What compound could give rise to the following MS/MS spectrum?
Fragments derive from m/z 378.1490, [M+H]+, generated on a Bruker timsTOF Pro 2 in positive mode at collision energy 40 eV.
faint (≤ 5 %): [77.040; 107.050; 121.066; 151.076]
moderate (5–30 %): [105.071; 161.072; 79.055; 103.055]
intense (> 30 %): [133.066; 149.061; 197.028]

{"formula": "C18H23N3O4S", "smiles": "CC1Cc2cc(S(=O)(=O)Nc3nnc(CC4CCCCC4)o3)ccc2O1"}
